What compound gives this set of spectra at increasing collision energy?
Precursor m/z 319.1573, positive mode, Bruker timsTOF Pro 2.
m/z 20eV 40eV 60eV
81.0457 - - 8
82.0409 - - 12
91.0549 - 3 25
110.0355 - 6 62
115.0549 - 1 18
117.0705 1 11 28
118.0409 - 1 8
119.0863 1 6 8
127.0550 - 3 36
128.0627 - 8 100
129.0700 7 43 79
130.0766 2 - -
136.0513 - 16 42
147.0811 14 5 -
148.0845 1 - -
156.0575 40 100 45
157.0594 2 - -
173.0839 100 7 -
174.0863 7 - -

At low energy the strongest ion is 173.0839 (C6H10FN4O+), but at high energy 128.0627 (C5H7FN3+) outgrows it.
1. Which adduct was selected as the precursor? [M+H]+
2. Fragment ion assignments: 173.0839 C6H10FN4O+, 156.0575 C6H7FN3O+, 129.0700 C10H9+, 128.0627 C5H7FN3+
3. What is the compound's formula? C16H19FN4O2
4. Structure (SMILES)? O=C(Nc1ccn(CCF)n1)NC1c2ccccc2CCC1O
